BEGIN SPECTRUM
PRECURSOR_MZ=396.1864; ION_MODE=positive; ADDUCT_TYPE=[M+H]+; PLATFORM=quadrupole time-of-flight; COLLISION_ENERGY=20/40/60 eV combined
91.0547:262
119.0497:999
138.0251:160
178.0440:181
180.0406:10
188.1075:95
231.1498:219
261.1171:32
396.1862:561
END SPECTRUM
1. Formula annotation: C21H25N5OS
2. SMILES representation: Cc1ccccc1C(=O)NC1CCN(Cc2nc(-c3cnn(C)c3)cs2)CC1
